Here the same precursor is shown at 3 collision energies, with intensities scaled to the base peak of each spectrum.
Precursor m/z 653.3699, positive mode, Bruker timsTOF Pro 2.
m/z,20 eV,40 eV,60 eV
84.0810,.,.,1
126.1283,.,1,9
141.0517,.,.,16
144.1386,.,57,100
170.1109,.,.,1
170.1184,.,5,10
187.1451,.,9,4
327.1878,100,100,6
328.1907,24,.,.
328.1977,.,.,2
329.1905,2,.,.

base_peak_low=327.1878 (C17H25F2N2O2+); base_peak_high=144.1386 (C8H18NO+)
ADDUCT	[2M+H]+
FRAGMENTS	327.1878 C17H25F2N2O2+, 170.1184 C9H16NO2+, 144.1386 C8H18NO+
FORMULA	C17H24F2N2O2
SMILES	CCC1(CO)CCN(C(=O)NC(C)c2ccc(F)cc2F)CC1
